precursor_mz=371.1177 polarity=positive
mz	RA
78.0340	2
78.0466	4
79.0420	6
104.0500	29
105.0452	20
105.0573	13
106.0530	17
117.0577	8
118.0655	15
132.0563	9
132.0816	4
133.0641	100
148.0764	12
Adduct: [M+H]+
Formula: C18H18N4O3S
Precursor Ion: C18H19N4O3S+
Smiles: CC(=O)N1c2ccc(S(=O)(=O)Nc3cccc4cn[nH]c34)cc2CC1C
Instrument: Bruker timsTOF Pro 2
Collision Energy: 60 eV
Ccs: 183.1
